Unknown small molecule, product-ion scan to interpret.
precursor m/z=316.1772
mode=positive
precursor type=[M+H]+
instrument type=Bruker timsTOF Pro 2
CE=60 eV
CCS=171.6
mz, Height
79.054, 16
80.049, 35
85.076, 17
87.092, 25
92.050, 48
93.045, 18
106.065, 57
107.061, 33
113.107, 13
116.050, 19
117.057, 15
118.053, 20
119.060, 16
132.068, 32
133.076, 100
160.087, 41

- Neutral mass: 315.1695
- Propose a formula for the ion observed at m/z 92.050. C6H6N+
- Neutral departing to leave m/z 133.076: C8H13N3O2
- Give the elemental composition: C16H21N5O2
- Which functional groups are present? amide, piperazine, pyrazole
- Write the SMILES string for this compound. CC(=O)N1CCN(C(=O)C(C)n2cc(-n3cccc3)cn2)CC1
